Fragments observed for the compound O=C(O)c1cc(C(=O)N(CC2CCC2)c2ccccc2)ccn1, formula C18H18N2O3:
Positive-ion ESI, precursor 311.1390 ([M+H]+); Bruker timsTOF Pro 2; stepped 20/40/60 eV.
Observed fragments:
120.045 / 9 C7H6NO+; 142.066 / 4 C10H8N+; 170.062 / 7 C11H8NO+; 197.072 / 17 C12H9N2O+; 265.135 / 100 C17H17N2O+; 283.145 / 19 C17H19N2O2+; 293.129 / 14 C18H17N2O2+; 311.139 / 40 C18H19N2O3+
Collision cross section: 176.6
